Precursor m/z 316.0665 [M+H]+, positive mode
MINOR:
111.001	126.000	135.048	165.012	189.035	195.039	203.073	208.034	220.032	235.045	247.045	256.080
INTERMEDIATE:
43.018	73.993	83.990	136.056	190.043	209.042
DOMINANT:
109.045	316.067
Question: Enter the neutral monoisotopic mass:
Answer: 315.0590
Question: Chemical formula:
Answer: C14H10FN5OS
Question: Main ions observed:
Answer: 109.045 C7H6F+
Question: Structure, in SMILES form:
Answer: c1cccc(Cc2nnc3sc(-c4cnoc4C)nn23)c1F
Question: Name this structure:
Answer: 3-(2-fluorobenzyl)-6-(5-methyl-4-isoxazolyl)[1,2,4]triazolo[3,4-b][1,3,4]thiadiazole
Question: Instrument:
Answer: Orbitrap ID-X
Question: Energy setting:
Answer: merged NCE 20/45/60
